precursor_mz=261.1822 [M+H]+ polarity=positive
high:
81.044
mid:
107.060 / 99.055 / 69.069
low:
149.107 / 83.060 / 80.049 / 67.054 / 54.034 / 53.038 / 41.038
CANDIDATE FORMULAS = C13H20N6 (-0.1 ppm), C15H23F3 (-1.0 ppm), C10H21FN6O (-4.5 ppm)
FORMULA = C13H20N6
FRAGMENTS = 107.060 C6H7N2+; 81.044 C4H5N2+; 69.069 C5H9+
SMILES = CNCc1cn(Cc2ccn(C3CCCC3)n2)nn1
INSTRUMENT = Orbitrap ID-X
COLLISION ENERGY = NCE 60
